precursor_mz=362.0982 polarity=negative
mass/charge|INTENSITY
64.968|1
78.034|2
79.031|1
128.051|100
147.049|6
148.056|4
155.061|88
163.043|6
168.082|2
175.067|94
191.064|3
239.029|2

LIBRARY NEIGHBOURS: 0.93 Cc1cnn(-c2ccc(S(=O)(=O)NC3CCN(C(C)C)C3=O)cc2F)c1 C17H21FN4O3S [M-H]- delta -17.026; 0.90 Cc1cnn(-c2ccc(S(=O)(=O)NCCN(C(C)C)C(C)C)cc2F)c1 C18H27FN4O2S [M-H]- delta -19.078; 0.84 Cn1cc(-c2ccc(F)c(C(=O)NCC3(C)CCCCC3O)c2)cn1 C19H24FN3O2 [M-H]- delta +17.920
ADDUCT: [M-H]-
CANDIDATE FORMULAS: C17H18FN3O3S (+0.5 ppm), C14H19F2N3O4S (-2.6 ppm), C22H18ClNO2 (+7.9 ppm), C13H14FN9OS (+7.9 ppm), C21H18NO3P (+8.4 ppm); 104 CHNOPSFCl formulas within 10 ppm
FORMULA: C17H18FN3O3S
PRECURSOR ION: C17H17FN3O3S-
FRAGMENTS: 175.067 C10H8FN2-, 155.061 C10H7N2-
GROUPS: sulfonamide; benzene ring; pyrazole; aryl fluoride; alkyne
SMILES: C#CC(NS(=O)(=O)c1ccc(-n2cc(C)cn2)c(F)c1)C1CCOC1
INSTRUMENT: Bruker timsTOF Pro 2
COLLISION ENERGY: 60 eV
CCS: 186.9
